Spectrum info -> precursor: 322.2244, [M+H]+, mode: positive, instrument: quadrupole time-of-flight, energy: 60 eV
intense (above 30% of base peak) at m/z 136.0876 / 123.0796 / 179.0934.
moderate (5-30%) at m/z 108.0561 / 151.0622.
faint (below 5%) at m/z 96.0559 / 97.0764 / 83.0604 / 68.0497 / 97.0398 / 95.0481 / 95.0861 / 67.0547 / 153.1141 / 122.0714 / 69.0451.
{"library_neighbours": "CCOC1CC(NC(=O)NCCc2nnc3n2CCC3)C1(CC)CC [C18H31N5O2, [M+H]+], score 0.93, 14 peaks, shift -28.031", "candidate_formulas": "C16H27N5O2 (+2.0 ppm), C15H32ClN3O2 (-3.7 ppm), C11H28ClN9 (+4.7 ppm), C13H31N5O2S (-8.5 ppm); 10 CHNOPSFCl formulas within 10 ppm", "formula": "C16H27N5O2", "smiles": "COCCC1(CNC(=O)NCCc2nnc3n2CCC3)CCC1"}
